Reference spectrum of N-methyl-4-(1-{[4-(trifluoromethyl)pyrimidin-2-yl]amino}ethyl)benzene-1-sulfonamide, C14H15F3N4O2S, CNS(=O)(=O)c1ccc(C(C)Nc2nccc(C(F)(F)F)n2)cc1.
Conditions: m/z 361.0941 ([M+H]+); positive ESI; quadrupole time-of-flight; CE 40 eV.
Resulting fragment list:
strong (>30%): 134.0967 164.0435 [C5H5F3N3+] 144.0372 [C5H4F2N3+]
medium (5-30%): 119.0732 121.0649 117.0258
weak (<5%): 198.0584 [C9H12NO2S+] 94.0407 103.0545 [C8H7+]
